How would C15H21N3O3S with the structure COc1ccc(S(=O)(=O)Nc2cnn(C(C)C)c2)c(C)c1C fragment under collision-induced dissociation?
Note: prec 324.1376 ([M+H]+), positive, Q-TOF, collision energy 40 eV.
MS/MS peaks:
82.041[18.3] (C3H4N3+),91.055[18.3] (C7H7+),105.071[26.5] (C8H9+),121.066[15.3] (C8H9O+),122.074[77.6],123.027[27.3] (C7H7S+),136.089[24.8],137.097[20.2] (C9H13O+),155.053[28.6] (C8H11OS+),183.048[100.0] (C9H11O2S+),201.058[17.0] (C9H13O3S+),282.091[16.9] (C12H16N3O3S+)
